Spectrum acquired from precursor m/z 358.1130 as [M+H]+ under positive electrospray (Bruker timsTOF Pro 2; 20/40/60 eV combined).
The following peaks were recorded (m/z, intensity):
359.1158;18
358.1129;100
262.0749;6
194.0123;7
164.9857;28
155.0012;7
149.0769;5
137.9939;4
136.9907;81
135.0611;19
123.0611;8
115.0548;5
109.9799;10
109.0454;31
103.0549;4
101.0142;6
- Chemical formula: C19H17ClFN3O
- Translate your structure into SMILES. N#Cc1cnc(C(=O)N2CCCC(c3ccc(F)cc3)CC2)c(Cl)c1
- Assigned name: 5-chloro-6-[4-(4-fluorophenyl)azepane-1-carbonyl]pyridine-3-carbonitrile
